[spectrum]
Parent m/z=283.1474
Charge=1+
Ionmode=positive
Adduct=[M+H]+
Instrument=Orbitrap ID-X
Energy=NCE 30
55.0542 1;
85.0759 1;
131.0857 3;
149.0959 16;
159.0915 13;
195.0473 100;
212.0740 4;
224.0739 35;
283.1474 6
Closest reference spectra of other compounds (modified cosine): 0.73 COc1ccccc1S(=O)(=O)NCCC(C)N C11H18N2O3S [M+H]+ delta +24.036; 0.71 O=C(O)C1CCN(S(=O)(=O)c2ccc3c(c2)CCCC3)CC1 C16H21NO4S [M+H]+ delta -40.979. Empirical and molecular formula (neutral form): C14H22N2O2S. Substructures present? primary amine, sulfonamide, benzene ring. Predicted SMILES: CC(N)CCNS(=O)(=O)c1ccc2c(c1)CCCC2.
